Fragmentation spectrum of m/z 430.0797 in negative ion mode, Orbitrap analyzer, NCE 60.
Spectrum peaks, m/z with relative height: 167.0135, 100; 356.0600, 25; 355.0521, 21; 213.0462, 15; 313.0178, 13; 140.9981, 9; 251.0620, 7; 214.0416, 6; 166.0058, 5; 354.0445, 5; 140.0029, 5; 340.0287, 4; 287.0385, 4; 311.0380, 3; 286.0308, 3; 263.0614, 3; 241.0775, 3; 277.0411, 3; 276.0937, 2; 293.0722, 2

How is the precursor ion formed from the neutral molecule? [M-H]-
What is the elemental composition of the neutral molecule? C21H19ClFN3O2S
Translate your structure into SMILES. C1CN(C(=O)c2cnc3ccc(F)cc3c2Nc2ccc(OC)c(Cl)c2)CCS1
